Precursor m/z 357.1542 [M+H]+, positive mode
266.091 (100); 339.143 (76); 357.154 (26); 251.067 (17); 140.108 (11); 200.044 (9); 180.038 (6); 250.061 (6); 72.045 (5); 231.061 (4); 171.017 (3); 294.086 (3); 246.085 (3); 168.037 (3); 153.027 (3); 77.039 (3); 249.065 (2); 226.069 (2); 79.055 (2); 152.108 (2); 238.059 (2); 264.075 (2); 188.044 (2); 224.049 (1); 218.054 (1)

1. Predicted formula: C16H19F3N4O2
2. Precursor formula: C16H20F3N4O2+
3. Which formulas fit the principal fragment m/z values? 339.143 C16H18F3N4O+, 266.091 C13H11F3N3+, 171.017 C7H2F3N2+, 140.108 C8H14NO+, 72.045 C3H6NO+
4. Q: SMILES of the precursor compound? CN(C)C(=O)CC1(O)CCCN(c2nc(C(F)(F)F)ccc2C#N)C1
5. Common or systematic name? 2-{1-[3-cyano-6-(trifluoromethyl)pyridin-2-yl]-3-hydroxypiperidin-3-yl}-N,N-dimethylacetamide
6. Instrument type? Bruker timsTOF Pro 2
7. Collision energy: 20/40/60 eV combined
8. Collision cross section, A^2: 174.8
